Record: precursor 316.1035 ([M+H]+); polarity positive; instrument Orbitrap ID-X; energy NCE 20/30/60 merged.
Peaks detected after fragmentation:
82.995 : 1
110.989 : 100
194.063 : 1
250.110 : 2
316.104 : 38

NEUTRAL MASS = 315.0963
FORMULA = C14H21NO3S2
SMILES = CC(C)CS(=O)(=O)C1CCCN(C(=O)c2ccsc2)C1
NAME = 3-(2-methylpropanesulfonyl)-1-(thiophene-3-carbonyl)piperidine
